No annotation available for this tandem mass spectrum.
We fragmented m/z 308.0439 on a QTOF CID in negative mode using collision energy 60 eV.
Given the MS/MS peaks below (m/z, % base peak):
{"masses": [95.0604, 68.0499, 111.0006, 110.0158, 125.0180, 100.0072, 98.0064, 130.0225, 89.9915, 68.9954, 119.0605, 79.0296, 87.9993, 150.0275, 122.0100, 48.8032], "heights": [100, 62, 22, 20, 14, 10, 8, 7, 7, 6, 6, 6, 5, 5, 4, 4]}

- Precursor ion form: [M-H]-
- Assign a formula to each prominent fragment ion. 130.0225 C4H2F2N3-; 125.0180 C5H5N2S-; 110.0158 C4HFN3-; 95.0604 C5H7N2-; 68.9954 CF3-
- How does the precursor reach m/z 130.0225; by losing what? C5H7FN2O2S
- What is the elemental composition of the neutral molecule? C9H10F3N5O2S
- Report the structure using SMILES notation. Cc1cnn(C)c1S(=O)(=O)Nc1c[nH]nc1C(F)(F)F
